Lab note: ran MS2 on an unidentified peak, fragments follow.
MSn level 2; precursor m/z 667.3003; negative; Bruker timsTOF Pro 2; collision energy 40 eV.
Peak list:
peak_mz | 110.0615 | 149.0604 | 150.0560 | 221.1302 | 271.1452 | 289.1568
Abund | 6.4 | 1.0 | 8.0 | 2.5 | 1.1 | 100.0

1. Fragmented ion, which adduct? [2M-H]-
2. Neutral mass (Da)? 334.1529
3. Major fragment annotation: 289.1568 C16H21N2O3-; 150.0560 C8H8NO2-; 110.0615 C6H8NO-
4. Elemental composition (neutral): C17H22N2O5
5. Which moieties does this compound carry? carboxylic acid; amide; piperazine; furan
6. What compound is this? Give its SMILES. CC1(C)CN(C(=O)C2CC2)CCN1C(=O)c1ccoc1CC(=O)O
